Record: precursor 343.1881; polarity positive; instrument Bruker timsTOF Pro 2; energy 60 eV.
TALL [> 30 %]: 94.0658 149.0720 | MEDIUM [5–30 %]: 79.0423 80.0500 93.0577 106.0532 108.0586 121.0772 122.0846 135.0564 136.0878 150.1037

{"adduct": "[M+H]+", "neutral_mass": "342.1804", "candidate_formulas": "C15H31ClO6 (-0.3 ppm), C17H22N6O2 (+1.2 ppm), C14H23FN6O3 (-2.2 ppm), C15H32FO3PS (+4.2 ppm); 44 CHNOPSFCl formulas within 10 ppm", "formula": "C17H22N6O2", "smiles": "CN(C)c1ccc(C(=O)NC2CCCN(c3ccnn3C)C2=O)cn1"}
